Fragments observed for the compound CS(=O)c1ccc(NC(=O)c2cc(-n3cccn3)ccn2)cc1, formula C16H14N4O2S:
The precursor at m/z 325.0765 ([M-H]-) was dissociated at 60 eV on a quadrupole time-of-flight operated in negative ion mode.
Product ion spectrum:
<peaks>
<p moz="67.0307" i="32"/>
<p moz="78.0363" i="73"/>
<p moz="106.0301" i="126"/>
<p moz="118.0295" i="36"/>
<p moz="134.0243" i="1000"/>
<p moz="160.0503" i="22"/>
<p moz="165.9970" i="329"/>
<p moz="234.0663" i="58"/>
</peaks>
